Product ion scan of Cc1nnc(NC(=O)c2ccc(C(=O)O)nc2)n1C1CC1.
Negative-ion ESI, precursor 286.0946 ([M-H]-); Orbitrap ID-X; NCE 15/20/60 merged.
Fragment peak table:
mz,intensity
41.9981,4
123.0307,19
146.0355,49
242.1051,100
286.0956,26
